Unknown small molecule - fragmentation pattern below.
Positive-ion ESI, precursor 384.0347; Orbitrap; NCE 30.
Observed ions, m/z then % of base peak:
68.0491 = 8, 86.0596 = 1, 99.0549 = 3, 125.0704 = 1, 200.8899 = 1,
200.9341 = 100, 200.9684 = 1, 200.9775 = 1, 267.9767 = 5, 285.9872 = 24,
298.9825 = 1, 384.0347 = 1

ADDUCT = [M+H]+
FORMULA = C15H15BrFN3O3
SMILES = CCc1nnc(C2CC(O)CN2C(=O)c2cc(F)cc(Br)c2)o1
